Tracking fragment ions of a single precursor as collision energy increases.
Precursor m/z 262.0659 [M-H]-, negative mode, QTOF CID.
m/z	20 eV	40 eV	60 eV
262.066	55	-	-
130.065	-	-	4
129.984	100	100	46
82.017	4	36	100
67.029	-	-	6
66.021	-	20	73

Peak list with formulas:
129.984 C3H2N2O2S-, 66.021 C3H2N2-
What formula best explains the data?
C12H13N3O2S
Any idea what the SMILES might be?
Cc1cccc2c1CCN2S(=O)(=O)c1cn[nH]c1
